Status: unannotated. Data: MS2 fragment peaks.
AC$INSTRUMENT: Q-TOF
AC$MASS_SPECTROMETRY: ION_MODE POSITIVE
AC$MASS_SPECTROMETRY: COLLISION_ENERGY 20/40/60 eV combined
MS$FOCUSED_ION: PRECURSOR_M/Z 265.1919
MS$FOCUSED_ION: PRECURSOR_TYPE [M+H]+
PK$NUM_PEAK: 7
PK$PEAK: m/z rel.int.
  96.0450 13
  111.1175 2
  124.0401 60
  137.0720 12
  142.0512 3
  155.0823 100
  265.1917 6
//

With [M+H]+ as the ion type, we get M = 265.1919 - 1.0073 = 264.1846.
Filtering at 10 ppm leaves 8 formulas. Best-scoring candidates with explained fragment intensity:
C8H24N8S +0.6 ppm, 53%
C15H24N2O2 +3.2 ppm, 98%
C10H25ClN6 +6.4 ppm, 91%
C15H24N2O2 (+3.2 ppm, RDBE 5) gives the best fit to the product ions.
Candidate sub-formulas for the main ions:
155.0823 C7H11N2O2+, loss of C8H14
137.0720 C7H9N2O+, loss of C8H16O
124.0401 C6H6NO2+, loss of C9H19N
96.0450 C5H6NO+, loss of C10H19NO
Bond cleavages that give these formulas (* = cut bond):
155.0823 *N(C)C(=O)c1coc(CC)n1
124.0401 *C(=O)c1coc(CC)n1
96.0450 *c1coc(CC)n1
All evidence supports C15H24N2O2 with the connectivity CCc1nc(C(=O)N(C)C2CCC(CC)CC2)co1.
